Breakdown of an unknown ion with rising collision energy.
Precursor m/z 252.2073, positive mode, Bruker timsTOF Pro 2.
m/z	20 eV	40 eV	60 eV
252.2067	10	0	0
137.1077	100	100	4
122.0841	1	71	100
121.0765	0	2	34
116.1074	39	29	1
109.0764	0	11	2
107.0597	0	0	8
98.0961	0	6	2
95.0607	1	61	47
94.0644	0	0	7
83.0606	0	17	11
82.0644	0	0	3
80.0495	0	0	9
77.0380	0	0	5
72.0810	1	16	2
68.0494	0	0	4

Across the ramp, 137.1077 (C8H13N2+) is the base peak at the low end and 122.0841 (C7H10N2+) at the high end.
1. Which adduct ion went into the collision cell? [M+H]+
2. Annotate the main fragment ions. 137.1077 C8H13N2+; 122.0841 C7H10N2+; 121.0765 C7H9N2+; 116.1074 C6H14NO+; 109.0764 C6H9N2+; 83.0606 C4H7N2+; 72.0810 C4H10N+
3. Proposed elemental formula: C14H25N3O
4. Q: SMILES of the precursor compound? CC1CN(Cc2c[nH]nc2C(C)(C)C)CCCO1
5. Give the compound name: 4-[(3-tert-butyl-1H-pyrazol-4-yl)methyl]-2-methyl-1,4-oxazepane
